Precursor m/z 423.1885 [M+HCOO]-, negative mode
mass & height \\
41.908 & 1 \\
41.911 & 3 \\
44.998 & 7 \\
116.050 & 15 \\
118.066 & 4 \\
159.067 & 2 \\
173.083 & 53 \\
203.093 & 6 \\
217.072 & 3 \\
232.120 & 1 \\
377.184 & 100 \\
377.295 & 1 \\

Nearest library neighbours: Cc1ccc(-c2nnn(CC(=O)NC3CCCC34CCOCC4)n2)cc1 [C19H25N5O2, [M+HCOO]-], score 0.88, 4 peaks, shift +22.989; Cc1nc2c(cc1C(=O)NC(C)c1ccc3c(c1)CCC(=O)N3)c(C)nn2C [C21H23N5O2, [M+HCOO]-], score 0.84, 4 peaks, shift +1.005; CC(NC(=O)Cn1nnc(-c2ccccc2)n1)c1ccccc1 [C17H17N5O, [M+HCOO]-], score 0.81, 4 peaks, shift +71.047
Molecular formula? C19H22N8O
Top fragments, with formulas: 377.184 C19H21N8O-; 203.093 C10H11N4O-; 173.083 C9H9N4-
What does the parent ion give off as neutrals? CH2O2 (formic acid from the adduct) to 377.184
SMILES: Cc1ccc(-c2nnn(CC(=O)NC3CCCN(c4cccnn4)C3)n2)cc1
Instrument: Orbitrap ID-X
CE: 20% (normalized)
